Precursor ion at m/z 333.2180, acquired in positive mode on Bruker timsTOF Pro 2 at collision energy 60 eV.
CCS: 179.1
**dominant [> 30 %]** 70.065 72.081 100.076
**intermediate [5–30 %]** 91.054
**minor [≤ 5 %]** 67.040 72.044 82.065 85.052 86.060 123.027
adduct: [M+H]+
formula: C19H28N2O3
smiles: CN1CCOC(C(=O)N2CCC(OCCCc3ccccc3)C2)C1
